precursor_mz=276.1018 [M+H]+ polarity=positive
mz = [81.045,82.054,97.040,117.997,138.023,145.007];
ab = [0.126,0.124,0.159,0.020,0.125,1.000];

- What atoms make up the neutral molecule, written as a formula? C10H17N3O4S
- Major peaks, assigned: 145.007 C4H5N2O2S+, 138.023 C3H8NO3S+, 82.054 C4H6N2+, 81.045 C4H5N2+
- What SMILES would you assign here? CCOC(=O)C(C)N(C)S(=O)(=O)c1cnn(C)c1
- Chemical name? ethyl 2-(N-methyl-1-methyl-1H-pyrazole-4-sulfonamido)propanoate
- Which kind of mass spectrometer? Bruker timsTOF Pro 2
- Which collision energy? 40 eV
- Collision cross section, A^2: 164.0
